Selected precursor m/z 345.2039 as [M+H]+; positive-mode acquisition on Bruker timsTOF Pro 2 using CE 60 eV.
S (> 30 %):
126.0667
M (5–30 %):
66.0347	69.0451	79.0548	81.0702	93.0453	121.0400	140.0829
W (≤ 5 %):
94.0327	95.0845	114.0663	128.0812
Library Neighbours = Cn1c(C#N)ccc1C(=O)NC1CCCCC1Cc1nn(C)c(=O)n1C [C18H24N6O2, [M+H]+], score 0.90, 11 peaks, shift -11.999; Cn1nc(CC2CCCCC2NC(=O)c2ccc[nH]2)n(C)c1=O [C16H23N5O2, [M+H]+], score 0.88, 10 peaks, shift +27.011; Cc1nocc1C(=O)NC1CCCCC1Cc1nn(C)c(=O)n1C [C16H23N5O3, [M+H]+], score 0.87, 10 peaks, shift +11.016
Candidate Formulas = C17H24N6O2 (+1.6 ppm), C22H29FS (-2.3 ppm), C22H26F2O (+4.2 ppm); 38 CHNOPSFCl formulas within 10 ppm
Formula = C17H24N6O2
Precursor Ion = C17H25N6O2+
Fragments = 140.0829 C6H10N3O+, 126.0667 C5H8N3O+, 121.0400 C6H5N2O+, 114.0663 C4H8N3O+, 93.0453 C5H5N2+, 81.0702 C6H9+, 79.0548 C6H7+, 66.0347 C4H4N+
Groups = amide, pyrimidine
Smiles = Cc1ncncc1C(=O)NC1CCCCC1Cc1nn(C)c(=O)n1C
